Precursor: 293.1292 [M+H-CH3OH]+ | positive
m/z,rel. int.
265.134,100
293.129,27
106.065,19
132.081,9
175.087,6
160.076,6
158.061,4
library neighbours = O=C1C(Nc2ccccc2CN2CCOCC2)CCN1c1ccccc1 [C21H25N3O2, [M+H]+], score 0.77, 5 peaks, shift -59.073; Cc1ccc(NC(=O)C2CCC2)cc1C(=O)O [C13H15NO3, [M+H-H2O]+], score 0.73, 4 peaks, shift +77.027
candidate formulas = C19H20N2O3 (+2.3 ppm), C9H18F6N6 (-4.9 ppm), C15H26ClFO4 (-6.9 ppm), C14H26F2N2S2 (-7.4 ppm), C12H25FN4OS2 (+8.5 ppm); 42 CHNOPSFCl formulas within 10 ppm
formula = C19H20N2O3
precursor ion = C18H17N2O2+
smiles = COC(C(=O)NC1CCN(c2ccccc2)C1=O)c1ccccc1
instrument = Bruker timsTOF Pro 2
collision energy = 20 eV
ccs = 167.6
